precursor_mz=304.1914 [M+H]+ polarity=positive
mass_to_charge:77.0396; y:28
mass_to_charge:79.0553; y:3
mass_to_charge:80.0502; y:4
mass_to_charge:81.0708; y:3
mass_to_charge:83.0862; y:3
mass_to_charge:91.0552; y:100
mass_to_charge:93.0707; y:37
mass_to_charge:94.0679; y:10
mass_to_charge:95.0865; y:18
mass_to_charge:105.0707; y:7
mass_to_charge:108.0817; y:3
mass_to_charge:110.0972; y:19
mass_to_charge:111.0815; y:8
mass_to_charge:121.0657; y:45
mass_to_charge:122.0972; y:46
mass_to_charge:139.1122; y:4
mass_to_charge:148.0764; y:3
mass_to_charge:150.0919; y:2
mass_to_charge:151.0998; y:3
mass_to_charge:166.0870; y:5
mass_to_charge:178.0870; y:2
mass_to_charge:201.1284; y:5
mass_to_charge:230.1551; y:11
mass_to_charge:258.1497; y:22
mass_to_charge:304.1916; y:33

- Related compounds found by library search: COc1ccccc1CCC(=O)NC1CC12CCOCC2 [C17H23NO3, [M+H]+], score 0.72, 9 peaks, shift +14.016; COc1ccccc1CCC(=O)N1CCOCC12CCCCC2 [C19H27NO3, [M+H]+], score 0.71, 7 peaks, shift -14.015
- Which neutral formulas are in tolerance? C15H26FNO4 (-1.5 ppm), C18H25NO3 (+2.2 ppm), C15H29NO3S (-8.9 ppm); 12 CHNOPSFCl formulas within 10 ppm
- Anyone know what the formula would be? C18H25NO3
- Which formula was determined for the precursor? C18H26NO3+
- Title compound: N-{3-ethoxyspiro[3.3]heptan-1-yl}-2-(2-methylphenoxy)acetamide
- What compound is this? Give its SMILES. CCOC1CC(NC(=O)COc2ccccc2C)C12CCC2
- Instrument: Bruker timsTOF Pro 2
- Which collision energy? 20/40/60 eV combined
- Collision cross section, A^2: 177.4
